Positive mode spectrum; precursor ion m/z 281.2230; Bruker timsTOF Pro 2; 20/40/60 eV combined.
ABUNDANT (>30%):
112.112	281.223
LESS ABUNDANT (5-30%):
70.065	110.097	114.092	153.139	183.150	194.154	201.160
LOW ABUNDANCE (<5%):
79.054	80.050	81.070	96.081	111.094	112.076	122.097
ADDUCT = [M+H]+
FORMULA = C16H28N2O2
SMILES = CC(C)N1CCCC(N2CCOC3(CCCC3)C2)C1=O
